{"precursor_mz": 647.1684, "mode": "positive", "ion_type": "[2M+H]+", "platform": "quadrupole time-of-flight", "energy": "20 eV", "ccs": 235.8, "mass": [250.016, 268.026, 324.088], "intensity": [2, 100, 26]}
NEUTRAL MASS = 323.0803
FORMULA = C13H16F3NO3S
